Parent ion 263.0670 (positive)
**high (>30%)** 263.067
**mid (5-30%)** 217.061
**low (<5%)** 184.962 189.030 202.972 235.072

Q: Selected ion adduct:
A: [M+H]+
Q: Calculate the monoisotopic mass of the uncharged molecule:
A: 262.0590
Q: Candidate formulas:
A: C6H16Cl2N4O3 (-0.8 ppm), C11H16FO2PS (+1.7 ppm), C13H6N6O (-2.2 ppm), C12H10N2O5 (+2.9 ppm), C10H12F2N2O2S (+3.7 ppm); 18 CHNOPSFCl formulas within 5 ppm
Q: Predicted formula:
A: C12H10N2O5
Q: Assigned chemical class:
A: Organoheterocyclic compounds > Diazanaphthalenes > Benzodiazines
Q: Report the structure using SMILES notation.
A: O=c1c(C(=O)O)nn(CC)c2cc3c(cc12)OCO3
Q: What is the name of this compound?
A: cinoxacin
Q: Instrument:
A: Orbitrap ID-X
Q: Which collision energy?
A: NCE 20%
